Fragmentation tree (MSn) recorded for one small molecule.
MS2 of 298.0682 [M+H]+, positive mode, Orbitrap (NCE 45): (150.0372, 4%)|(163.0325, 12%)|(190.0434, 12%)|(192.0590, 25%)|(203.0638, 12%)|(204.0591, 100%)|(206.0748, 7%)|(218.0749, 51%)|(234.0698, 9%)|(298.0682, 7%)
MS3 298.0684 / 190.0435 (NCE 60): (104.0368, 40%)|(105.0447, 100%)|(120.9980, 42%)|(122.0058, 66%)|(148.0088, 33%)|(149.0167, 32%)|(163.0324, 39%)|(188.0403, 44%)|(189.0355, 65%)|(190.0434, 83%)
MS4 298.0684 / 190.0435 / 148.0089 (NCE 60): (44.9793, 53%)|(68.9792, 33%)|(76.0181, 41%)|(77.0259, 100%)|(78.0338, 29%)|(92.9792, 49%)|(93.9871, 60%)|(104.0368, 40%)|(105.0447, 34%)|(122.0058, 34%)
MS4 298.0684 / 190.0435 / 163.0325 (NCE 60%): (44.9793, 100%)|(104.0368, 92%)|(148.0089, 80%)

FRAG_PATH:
C12H16N3O2S2+, minus C3H8O2S gives C9H8N3S+, minus C2H4N gives C7H4N2S+
C12H16N3O2S2+, minus C3H8O2S gives C9H8N3S+, minus CHN gives C8H7N2S+
Question: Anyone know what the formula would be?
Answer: C12H15N3O2S2
Question: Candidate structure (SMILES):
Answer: Cc1nc(N2CC(S(C)(=O)=O)C2)c2c(C)csc2n1
